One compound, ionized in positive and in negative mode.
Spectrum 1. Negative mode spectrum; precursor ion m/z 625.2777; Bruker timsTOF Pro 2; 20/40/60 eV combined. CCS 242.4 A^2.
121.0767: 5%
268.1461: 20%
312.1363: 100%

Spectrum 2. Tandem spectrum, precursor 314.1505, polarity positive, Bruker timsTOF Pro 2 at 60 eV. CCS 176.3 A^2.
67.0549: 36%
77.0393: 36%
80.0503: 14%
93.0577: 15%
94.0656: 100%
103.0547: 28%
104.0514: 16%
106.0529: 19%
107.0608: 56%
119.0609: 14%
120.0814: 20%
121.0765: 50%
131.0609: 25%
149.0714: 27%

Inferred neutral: 313.1425 from 625.2777 as [2M-H]-, 313.1432 from 314.1505 as [M+H]+
Elemental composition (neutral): C17H19N3O3
Fragment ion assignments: from the [2M-H]- precursor, 312.1363 C17H18N3O3-, 268.1461 C16H18N3O-, 121.0767 C7H9N2-
Compound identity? 3-phenyl-2-{[4-(propan-2-yl)pyrimidin-5-yl]formamido}propanoic acid
Proposed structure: CC(C)c1ncncc1C(=O)NC(Cc1ccccc1)C(=O)O
